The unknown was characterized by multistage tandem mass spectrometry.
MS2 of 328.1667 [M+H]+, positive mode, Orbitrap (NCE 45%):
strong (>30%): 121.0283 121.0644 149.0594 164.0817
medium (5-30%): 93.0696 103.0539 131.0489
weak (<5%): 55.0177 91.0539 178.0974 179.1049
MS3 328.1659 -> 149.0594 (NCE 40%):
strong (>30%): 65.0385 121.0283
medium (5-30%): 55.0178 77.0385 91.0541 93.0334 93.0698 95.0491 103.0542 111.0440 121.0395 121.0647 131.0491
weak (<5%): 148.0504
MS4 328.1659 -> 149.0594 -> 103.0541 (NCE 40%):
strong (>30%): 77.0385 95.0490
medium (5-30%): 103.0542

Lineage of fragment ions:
C18H22N3O3+ -(C9H13N3O)-> C9H9O2+ -(CH2O2)-> C8H7+
- Which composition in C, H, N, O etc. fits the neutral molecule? C18H21N3O3
- Tentative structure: CCOc1ccccc1C(=O)N1CCN(C)c2nc(OC)ccc21
